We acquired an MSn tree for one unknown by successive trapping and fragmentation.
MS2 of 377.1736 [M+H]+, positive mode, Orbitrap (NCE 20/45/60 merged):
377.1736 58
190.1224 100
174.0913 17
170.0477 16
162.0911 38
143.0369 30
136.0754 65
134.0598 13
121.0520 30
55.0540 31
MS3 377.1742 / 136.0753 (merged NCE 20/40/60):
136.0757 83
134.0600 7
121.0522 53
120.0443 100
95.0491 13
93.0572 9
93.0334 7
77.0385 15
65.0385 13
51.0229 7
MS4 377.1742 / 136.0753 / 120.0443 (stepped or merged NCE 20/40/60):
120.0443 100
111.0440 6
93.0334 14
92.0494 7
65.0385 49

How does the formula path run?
C19H26ClN4O2+, minus C11H16ClN3O gives C8H10NO+, minus CH4 gives C7H6NO+
- What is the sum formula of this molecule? C19H25ClN4O2
- SMILES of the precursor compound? COc1ccccc1N1CCC(NC(=O)Cn2nc(C)c(Cl)c2C)CC1
